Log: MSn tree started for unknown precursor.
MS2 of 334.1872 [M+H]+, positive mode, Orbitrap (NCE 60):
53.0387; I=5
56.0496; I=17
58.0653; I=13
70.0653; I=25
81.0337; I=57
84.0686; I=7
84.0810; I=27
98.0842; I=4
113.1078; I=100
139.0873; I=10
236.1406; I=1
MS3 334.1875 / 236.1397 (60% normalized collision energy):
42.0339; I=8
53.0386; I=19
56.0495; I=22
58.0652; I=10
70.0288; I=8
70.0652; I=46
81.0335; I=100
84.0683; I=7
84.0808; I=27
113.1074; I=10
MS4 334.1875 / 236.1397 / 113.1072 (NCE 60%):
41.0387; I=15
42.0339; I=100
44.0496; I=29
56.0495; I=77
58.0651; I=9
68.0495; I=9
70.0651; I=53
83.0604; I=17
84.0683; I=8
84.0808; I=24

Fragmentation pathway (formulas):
C16H24N5O3+, minus C4H6N2O gives C12H18N3O2+, minus C6H5NO2 gives C6H13N2+
Formula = C16H23N5O3
Smiles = CCc1noc(C(C)N2CCN(C(=O)NCc3ccco3)CC2)n1
